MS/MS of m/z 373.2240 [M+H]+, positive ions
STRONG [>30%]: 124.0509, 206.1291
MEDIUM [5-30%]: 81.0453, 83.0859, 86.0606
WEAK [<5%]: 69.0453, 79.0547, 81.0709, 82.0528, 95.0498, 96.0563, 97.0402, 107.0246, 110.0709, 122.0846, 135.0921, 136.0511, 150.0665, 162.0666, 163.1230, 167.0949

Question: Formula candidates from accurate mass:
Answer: C20H28N4O3 (+1.6 ppm), C14H29N8O2P (+4.3 ppm), C11H33N8O2PS (-4.7 ppm), C13H25FN10O2 (+5.7 ppm); 48 CHNOPSFCl formulas within 10 ppm
Question: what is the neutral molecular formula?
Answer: C20H28N4O3
Question: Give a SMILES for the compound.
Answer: Cc1ccc(C2COCCN2C(=O)Nc2cn(C)nc2C2CCCCC2)o1
Question: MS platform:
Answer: Bruker timsTOF Pro 2
Question: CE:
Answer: 60 eV
Question: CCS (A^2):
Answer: 194.1
